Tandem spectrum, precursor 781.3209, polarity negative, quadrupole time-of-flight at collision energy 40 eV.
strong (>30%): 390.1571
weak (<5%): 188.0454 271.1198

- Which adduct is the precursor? [2M-H]-
- Assign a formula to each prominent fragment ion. 390.1571 C21H20N5O3-, 188.0454 C9H6N3O2-
- What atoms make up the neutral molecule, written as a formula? C21H21N5O3
- Deduced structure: c1ccc(OC2CCN(C(=O)Cc3c(C)[nH]c4ccnn4c3=O)CC2)cc1C#N
